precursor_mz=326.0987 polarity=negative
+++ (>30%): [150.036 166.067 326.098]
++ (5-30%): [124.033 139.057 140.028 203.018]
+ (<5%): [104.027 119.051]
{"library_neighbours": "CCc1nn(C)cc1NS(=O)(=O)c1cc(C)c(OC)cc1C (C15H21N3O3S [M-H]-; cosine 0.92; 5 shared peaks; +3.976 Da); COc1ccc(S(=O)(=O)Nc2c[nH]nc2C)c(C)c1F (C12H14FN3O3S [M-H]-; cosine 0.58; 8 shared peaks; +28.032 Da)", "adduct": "[M-H]-", "candidate_formulas": "C14H15F6NO (+0.6 ppm), C14H18FN3O3S (+2.1 ppm), C9H13F4N7O2 (-2.2 ppm), C8H19Cl2N9O (-9.1 ppm), C12H17F4N3OS (+9.6 ppm); 57 CHNOPSFCl formulas within 10 ppm", "formula": "C14H18FN3O3S", "fragments": "203.018 C8H8FO3S-, 140.028 C5H6N3S-, 139.057 C8H8FO-", "groups": "methoxy, sulfonamide, benzene ring, pyrazole, aryl fluoride", "smiles": "CCc1nn(C)cc1NS(=O)(=O)c1ccc(OC)c(F)c1C", "instrument": "Bruker timsTOF Pro 2", "collision_energy": "20/40/60 eV combined", "ccs": "174.6"}
